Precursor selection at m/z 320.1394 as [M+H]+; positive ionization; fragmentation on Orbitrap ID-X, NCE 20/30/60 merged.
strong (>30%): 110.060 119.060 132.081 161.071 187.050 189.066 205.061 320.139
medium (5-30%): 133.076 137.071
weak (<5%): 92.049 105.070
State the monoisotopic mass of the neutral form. 319.1321
Elemental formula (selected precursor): C19H18N3O2+
Interpreted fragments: 189.066 C10H9N2O2+; 187.050 C10H7N2O2+; 132.081 C9H10N+
Formula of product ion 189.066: C10H9N2O2+
What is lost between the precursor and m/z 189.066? C9H9N
MolecularFormula: C19H17N3O2
RDBE: 13
What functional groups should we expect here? amide, benzene ring, pyridine, pyrimidine
2D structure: Cc1ccc2ncc(C(=O)N3CCc4ccccc4C3)c(=O)n2c1
